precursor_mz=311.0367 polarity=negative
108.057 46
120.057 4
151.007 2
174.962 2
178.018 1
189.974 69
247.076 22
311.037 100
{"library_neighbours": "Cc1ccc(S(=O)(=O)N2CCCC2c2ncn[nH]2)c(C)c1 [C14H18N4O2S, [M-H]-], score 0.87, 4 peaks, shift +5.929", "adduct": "[M-H]-", "formula": "C12H13ClN4O2S", "precursor_ion": "C12H12ClN4O2S-", "fragments": "189.974 C6H5ClNO2S-, 120.057 C6H6N3-, 108.057 C5H6N3-", "smiles": "O=S(=O)(c1cccc(Cl)c1)N1CCCC1c1nc[nH]n1", "instrument": "Bruker timsTOF Pro 2", "collision_energy": "20 eV", "ccs": "166.4"}
